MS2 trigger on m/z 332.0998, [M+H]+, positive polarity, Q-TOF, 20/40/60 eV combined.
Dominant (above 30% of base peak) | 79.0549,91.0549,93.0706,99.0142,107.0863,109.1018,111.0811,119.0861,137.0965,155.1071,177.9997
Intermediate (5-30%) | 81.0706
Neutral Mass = 331.0912
Precursor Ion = C14H22NO4S2+
Fragments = 177.9997 C5H8NO2S2+; 155.1071 C9H15O2+; 137.0965 C9H13O+; 119.0861 C9H11+; 111.0811 C7H11O+; 109.1018 C8H13+; 93.0706 C7H9+; 91.0549 C7H7+
Formula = C14H21NO4S2
Rdbe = 5
Groups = amide; sulfone; thiophene
Smiles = C(=O)(CCCC1CCOCC1)Nc1sccc1S(C)(=O)=O
